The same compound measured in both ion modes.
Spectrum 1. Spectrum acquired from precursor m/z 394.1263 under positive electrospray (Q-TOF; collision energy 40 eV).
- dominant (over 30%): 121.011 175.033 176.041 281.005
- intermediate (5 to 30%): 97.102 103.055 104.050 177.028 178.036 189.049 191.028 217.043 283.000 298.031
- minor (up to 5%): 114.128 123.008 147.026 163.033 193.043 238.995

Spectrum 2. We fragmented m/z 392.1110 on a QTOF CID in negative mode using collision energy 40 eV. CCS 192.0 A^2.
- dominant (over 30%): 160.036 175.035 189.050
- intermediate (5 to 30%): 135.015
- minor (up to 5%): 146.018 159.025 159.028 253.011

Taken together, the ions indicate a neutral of 393.1190 from 394.1263 as [M+H]+; 393.1183 from 392.1110 as [M-H]-.
Chemical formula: C18H23N3O3S2
Which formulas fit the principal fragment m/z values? from the [M-H]- precursor, 175.035 C9H7N2S-
2D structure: CC1CCCCC1NC(=O)CS(=O)(=O)Cc1nnc(-c2ccccc2)s1
Can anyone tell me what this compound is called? N-(2-methylcyclohexyl)-2-[(5-phenyl-1,3,4-thiadiazol-2-yl)methanesulfonyl]acetamide
